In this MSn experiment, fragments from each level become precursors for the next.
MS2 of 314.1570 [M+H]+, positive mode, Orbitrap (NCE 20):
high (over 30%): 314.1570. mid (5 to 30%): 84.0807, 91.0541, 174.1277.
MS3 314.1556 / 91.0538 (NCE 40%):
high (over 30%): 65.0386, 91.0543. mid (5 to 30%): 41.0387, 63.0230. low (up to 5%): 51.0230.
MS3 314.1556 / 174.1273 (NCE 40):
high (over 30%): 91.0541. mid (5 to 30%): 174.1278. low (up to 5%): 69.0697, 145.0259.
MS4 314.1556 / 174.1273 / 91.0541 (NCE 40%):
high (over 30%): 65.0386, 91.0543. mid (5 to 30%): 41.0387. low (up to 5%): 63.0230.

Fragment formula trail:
C19H24NOS+, minus C12H17NOS gives C7H7+
C19H24NOS+, minus C7H8OS gives C12H16N+, minus C5H9N gives C7H7+
1. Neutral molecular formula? C19H23NOS
2. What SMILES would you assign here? CSc1ccc(OC2CCN(Cc3ccccc3)CC2)cc1
3. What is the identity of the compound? 1-benzyl-4-piperidinyl 4-(methylsulfanyl)phenyl ether
